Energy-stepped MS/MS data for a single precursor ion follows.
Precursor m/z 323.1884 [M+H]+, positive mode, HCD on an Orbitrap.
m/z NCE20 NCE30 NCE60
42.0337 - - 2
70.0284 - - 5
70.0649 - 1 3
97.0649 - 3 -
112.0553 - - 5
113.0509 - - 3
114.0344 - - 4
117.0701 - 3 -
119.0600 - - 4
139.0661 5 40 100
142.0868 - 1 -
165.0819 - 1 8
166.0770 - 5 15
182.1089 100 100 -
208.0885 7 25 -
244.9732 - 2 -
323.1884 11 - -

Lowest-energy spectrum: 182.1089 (C9H13FN3+) on top. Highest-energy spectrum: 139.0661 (C7H8FN2+) on top.
Question: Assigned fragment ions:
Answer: 208.0885 C10H11FN3O+, 182.1089 C9H13FN3+, 166.0770 C8H9FN3+, 139.0661 C7H8FN2+
Question: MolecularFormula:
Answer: C16H23FN4O2
Question: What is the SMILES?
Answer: CC1(CNC(=O)N2CCN(c3ncccc3F)CC2)CCOC1
